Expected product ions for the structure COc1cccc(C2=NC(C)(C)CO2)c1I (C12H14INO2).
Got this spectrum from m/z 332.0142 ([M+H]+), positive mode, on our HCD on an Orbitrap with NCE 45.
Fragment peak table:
| m/z | rel. int. | ion |
|---|---|---|
| 55.0542 | 247 | C4H7+ |
| 78.0463 | 151 | C6H6+ |
| 133.0522 | 229 | C8H7NO+ |
| 151.0627 | 637 | C8H9NO2+ |
| 190.0863 | 184 | C11H12NO2+ |
| 259.9564 | 453 | C8H7INO+ |
| 260.9403 | 999 | C8H6IO2+ |
| 332.0140 | 170 | C12H15INO2+ |
